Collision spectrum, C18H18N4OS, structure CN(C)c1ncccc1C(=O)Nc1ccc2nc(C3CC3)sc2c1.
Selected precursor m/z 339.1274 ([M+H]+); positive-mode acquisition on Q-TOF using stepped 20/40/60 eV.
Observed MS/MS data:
strong (>30%): 149.0715 [C8H9N2O+]
medium (5-30%): 78.0347 [C5H4N+] 121.0766 [C7H9N2+] 339.1276 [C18H19N4OS+]
weak (<5%): 80.0503 [C5H6N+] 92.0500 [C6H6N+] 94.0656 104.0500 [C7H6N+] 122.0606 131.0611 [C8H7N2+]
CCS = 190.8
